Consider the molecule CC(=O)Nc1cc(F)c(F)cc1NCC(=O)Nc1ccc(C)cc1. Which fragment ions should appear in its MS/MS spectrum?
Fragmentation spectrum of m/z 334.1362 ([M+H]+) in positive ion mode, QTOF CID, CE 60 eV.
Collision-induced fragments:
{"Mz": [77.038, 77.041, 80.048, 83.029, 91.054, 93.058, 93.069, 101.019, 103.054, 104.050, 110.039, 113.019, 120.081, 128.025, 128.031, 130.047, 157.057, 167.043, 169.058, 181.059],
 "rel_int": [16, 6, 5, 20, 41, 5, 6, 13, 5, 5, 50, 7, 47, 5, 34, 100, 42, 12, 58, 6]}
Ion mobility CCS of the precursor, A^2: 177.1
